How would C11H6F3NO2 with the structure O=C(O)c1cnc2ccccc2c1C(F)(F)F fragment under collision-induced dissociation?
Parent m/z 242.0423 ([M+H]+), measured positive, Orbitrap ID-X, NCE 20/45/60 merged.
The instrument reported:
128.049:29 129.057:100 148.056:220 151.035:76 154.029:116 169.026:26 178.046:111 194.041:46 196.037:39 198.052:493 214.047:119 242.042:999
